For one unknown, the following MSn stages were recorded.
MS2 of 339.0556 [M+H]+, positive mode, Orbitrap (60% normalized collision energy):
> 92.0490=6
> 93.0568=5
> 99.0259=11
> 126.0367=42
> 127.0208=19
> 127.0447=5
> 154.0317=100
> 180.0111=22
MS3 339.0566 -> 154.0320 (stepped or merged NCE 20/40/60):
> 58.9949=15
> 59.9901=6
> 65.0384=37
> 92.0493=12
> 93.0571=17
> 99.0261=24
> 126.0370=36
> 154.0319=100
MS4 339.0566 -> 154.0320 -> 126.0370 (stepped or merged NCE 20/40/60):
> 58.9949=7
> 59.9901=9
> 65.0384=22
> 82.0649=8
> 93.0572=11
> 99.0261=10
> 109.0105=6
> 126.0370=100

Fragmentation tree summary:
C15H16ClN2O3S+ -(C8H8ClNO2)-> C7H8NOS+ -(CO)-> C6H8NS+
Formula	C15H15ClN2O3S
Smiles	COC(=O)c1c(NC(=O)Nc2cccc(Cl)c2)sc(C)c1C
